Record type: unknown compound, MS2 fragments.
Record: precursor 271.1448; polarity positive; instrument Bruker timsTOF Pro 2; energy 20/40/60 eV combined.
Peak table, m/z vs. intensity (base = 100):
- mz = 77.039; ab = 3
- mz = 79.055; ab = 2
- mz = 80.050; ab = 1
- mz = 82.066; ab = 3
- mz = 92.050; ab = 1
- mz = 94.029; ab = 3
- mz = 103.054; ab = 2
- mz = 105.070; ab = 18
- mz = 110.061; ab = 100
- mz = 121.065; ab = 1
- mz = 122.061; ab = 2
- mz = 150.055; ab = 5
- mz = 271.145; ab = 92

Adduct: [M+H]+
Formula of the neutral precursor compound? C16H18N2O2
Assigned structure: Cc1ccc(OCC(=O)NCc2ccccc2C)cn1
What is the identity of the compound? N-[(2-methylphenyl)methyl]-2-[(6-methylpyridin-3-yl)oxy]acetamide
